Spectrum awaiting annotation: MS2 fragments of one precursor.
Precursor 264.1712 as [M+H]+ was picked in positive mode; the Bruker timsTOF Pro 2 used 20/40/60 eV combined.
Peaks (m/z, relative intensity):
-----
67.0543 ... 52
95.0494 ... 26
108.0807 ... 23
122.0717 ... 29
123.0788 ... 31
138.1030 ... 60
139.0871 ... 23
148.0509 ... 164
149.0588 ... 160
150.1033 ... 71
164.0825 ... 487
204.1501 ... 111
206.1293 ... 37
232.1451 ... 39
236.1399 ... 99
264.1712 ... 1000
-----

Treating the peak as [M+H]+ leaves a neutral of 264.1712 - 1.0073 = 263.1639 Da.
Only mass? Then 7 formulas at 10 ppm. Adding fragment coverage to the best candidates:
C7H21N9S -0.5 ppm, 17%
C14H21N3O2 +2.1 ppm, 98%
C11H22FN3O3 -2.3 ppm, 4%
C9H22ClN7 +5.3 ppm, 52%
C7H18FN9O +7.9 ppm, 37%
For C14H21N3O2, m/z 204.1501 corresponds to C12H18N3+; C9H22ClN7 offers no such fragment.
Chosen: C14H21N3O2. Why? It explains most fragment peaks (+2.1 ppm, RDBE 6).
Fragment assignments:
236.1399 C12H18N3O2+, loss of ethylene (C2H4)
204.1501 C12H18N3+, loss of C2H4O2
164.0825 C8H10N3O+, loss of C6H12O
150.1033 C8H12N3+, loss of C6H10O2
148.0509 C7H6N3O+, loss of C7H16O
Fragment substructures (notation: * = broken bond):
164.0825 *C(=O)Nc1cnc(C(C)C)nc1
Confirmed: c1(NC(=O)C2(COC)CCC2)cnc(C(C)C)nc1 (C14H21N3O2).
